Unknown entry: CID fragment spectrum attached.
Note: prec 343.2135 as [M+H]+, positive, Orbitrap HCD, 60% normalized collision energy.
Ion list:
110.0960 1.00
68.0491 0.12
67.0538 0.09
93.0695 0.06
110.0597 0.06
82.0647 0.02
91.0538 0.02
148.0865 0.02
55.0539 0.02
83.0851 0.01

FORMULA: C19H26N4O2
SMILES: Cc1cnn(C2CC3CCC(C2)N3C(=O)CCc2c(C)noc2C)c1
